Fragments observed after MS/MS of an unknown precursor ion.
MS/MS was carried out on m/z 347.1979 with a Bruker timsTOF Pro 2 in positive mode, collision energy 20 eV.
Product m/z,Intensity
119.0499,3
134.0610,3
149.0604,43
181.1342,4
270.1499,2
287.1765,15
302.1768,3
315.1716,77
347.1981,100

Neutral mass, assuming [M+H]+: 347.1979 - 1.0073 = 346.1906 Da.
Accurate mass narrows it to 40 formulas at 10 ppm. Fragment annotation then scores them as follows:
C12H26N8O2S +2.0 ppm, 100%
C19H26N2O4 +3.9 ppm, 100%
C9H24F2N8O4 +5.1 ppm, 67%
C13H27N6O3P +6.9 ppm, 98%
Parsimony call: C19H26N2O4 (+3.9 ppm, RDBE 8) beats C12H26N8O2S, which covers the fragments equally but needs more heteroatom kinds.
Candidate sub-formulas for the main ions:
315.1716 C18H23N2O3+, loss of methanol (CH4O)
287.1765 C17H23N2O2+, loss of C2H4O2
181.1342 C10H17N2O+, loss of C9H10O3
149.0604 C9H9O2+, loss of C10H18N2O2
134.0610 C8H8NO+, loss of C11H19NO3
Fragment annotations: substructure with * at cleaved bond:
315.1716 *Cc1cccc(C(=O)N2CCC(C3CCC(C(N)=O)O3)CC2)c1
149.0604 *C(=O)c1cccc(COC)c1
It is (2R,5S)-5-{1-[3-(methoxymethyl)benzoyl]piperidin-4-yl}oxolane-2-carboxamide, C19H26N2O4; SMILES string COCc1cccc(C(=O)N2CCC(C3CCC(C(N)=O)O3)CC2)c1.
